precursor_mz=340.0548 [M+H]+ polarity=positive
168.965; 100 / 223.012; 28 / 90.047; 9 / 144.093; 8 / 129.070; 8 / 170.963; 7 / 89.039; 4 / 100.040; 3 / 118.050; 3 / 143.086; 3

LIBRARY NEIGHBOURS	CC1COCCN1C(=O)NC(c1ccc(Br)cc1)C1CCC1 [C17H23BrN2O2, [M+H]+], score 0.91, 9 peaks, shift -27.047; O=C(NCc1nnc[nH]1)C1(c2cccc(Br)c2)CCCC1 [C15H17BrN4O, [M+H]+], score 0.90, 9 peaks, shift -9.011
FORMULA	C15H18BrNO3
FRAGMENTS	223.012 C11H12Br+; 168.965 C7H6Br+; 144.093 C11H12+; 118.050 C4H8NO3+; 100.040 C4H6NO2+
SMILES	CC(C(=O)O)C(=O)NC(c1ccc(Br)cc1)C1CCC1
INSTRUMENT	Bruker timsTOF Pro 2
COLLISION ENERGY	stepped 20/40/60 eV
CCS	245.6
